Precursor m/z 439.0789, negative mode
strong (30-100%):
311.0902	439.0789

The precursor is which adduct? [M+Cl]-. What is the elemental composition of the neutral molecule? C21H21FO5S. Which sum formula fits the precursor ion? C21H21ClFO5S-. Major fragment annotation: 311.0902 C19H16FOS-. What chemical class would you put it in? Carbohydrates and carbohydrate conjugates. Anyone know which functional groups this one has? alcohol; benzene ring; thiophene; aryl fluoride. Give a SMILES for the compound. OCC1OC(c2ccc(F)c(Cc3cc4ccccc4s3)c2)C(O)C(O)C1O. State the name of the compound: Ipragliflozin. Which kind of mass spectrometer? Orbitrap ID-X. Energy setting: stepped or merged NCE 15/20/60.
